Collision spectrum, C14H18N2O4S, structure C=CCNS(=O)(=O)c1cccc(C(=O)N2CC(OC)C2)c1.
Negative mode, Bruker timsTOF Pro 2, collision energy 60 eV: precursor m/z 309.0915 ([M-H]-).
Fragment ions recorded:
strong (>30%): 63.963 64.971 131.036
medium (5-30%): 118.031 130.029 132.045 146.024 148.039
Collision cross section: 173.9
